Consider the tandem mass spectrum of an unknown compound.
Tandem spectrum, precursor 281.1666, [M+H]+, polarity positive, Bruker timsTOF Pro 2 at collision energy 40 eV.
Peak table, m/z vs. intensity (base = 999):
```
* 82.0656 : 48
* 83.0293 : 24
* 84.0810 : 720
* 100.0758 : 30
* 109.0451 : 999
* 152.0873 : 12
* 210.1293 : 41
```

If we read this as [M+H]+, the neutral should be 281.1666 - 1.0073 = 280.1593 Da.
For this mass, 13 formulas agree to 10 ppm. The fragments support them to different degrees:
C8H21FN8S -0.2 ppm, 46%
C15H21FN2O2 +2.2 ppm, 100%
C8H18F2N8O +7.7 ppm, 47%
C10H24N4O3S +8.6 ppm, 47%
Top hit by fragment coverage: C15H21FN2O2 [+2.2 ppm, RDBE 6]
Fragment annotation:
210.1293 C12H17FNO+, loss of C3H5NO
109.0451 C7H6F+, loss of C8H16N2O2; fluorobenzyl
84.0810 C5H10N+, loss of C10H12FNO2; tetrahydropyridinium (piperidine type)
82.0656 C5H8N+, loss of C10H14FNO2
Structure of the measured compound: 2-amino-1-{4-[(2-fluorophenyl)methoxy]piperidin-1-yl}propan-1-one, C15H21FN2O2, CC(N)C(=O)N1CCC(OCc2ccccc2F)CC1.
